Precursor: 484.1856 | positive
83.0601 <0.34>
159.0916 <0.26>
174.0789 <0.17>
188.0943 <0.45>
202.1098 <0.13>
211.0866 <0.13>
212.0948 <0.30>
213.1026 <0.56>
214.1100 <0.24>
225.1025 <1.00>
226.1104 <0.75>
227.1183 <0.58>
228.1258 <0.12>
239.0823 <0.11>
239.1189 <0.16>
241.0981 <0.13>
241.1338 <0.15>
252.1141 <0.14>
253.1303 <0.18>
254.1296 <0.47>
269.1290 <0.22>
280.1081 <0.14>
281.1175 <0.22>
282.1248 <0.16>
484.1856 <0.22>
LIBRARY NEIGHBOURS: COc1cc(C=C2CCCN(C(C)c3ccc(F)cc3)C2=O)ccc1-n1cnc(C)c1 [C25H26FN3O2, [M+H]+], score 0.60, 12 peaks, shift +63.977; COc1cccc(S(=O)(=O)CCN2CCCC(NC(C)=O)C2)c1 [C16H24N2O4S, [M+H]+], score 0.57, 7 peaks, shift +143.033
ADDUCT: [M+H]+
FORMULA: C26H24F3N3O3
RDBE: 15
SMILES: Cc1cn(-c2ccc(C=C3CCC4COCC(c5cc(F)c(F)c(F)c5)N4C3=O)cc2OC)cn1
NAME: gamma-Secretase Modulators
INSTRUMENT: Orbitrap ID-X
COLLISION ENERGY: NCE 60%
